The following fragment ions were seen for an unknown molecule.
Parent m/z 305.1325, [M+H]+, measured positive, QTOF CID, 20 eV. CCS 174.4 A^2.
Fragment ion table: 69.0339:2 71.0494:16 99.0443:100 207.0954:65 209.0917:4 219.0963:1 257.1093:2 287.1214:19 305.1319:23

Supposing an [M+H]+ ion, M works out to 305.1325 - 1.0073 = 304.1252 Da.
Mass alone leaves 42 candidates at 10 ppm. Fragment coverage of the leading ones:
C16H20N2O2S +2.2 ppm, 98%
C15H22ClFO3 +3.5 ppm, 100%
C14H22FO4P +4.1 ppm, 100%
C13H18F2N2O4 +5.8 ppm, 100%
Coverage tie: C16H20N2O2S and C15H22ClFO3. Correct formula C16H20N2O2S, mass error +2.2 ppm, RDBE 8.
Sub-formulas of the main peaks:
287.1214 C16H19N2OS+, loss of water (H2O)
207.0954 C11H15N2S+, loss of C5H6O2
99.0443 C5H7O2+, loss of C11H14N2S
71.0494 C4H7O+, loss of C12H14N2OS
Fragment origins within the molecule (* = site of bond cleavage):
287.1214 *CCC(C*)C(=O)Nc1sc2c(c1C#N)CCCCCC2
207.0954 *Nc1sc2c(c1C#N)CCCCCC2
99.0443 *C(=O)C1CCOC1
71.0494 *C1CCOC1
Thus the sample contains N-{3-cyano-4H,5H,6H,7H,8H,9H-cycloocta[b]thiophen-2-yl}oxolane-3-carboxamide (C16H20N2O2S), drawn as N#Cc1c(NC(=O)C2CCOC2)sc2c1CCCCCC2.
